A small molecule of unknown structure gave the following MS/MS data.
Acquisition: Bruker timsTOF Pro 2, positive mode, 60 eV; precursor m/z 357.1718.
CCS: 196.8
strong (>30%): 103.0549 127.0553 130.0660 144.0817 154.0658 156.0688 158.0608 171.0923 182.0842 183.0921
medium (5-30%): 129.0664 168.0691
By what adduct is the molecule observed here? [M+H]+
Looking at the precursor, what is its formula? C22H21N4O+
Loss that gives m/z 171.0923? C11H10N2O
Which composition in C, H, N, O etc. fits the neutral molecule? C22H20N4O
Which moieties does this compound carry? amide, benzene ring, indole, pyrazole
Deduced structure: Cc1ccc2cc(C(=O)N3CCc4c(cnn4-c4ccccc4)C3)[nH]c2c1
